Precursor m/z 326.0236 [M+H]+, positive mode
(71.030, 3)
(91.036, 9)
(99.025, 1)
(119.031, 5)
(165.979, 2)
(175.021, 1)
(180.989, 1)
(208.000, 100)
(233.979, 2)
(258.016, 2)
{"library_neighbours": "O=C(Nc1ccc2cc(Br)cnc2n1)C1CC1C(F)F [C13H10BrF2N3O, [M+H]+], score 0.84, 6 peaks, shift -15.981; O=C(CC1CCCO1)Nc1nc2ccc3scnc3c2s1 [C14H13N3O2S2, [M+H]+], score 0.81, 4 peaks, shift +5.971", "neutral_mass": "325.0155", "candidate_formulas": "C8H12F4NO4PS (+0.8 ppm), C13H9F2N3OS2 (+2.5 ppm), C7H11F3NO8P (-3.4 ppm); 85 CHNOPSFCl formulas within 10 ppm", "formula": "C13H9F2N3OS2", "fragments": "208.000 C8H6N3S2+; 119.031 C5H5F2O+; 91.036 C4H5F2+", "smiles": "c12ccc3scnc3c1sc(NC(=O)C1CC(F)(F)C1)n2", "instrument": "Bruker timsTOF Pro 2", "collision_energy": "40 eV", "ccs": "170.1"}
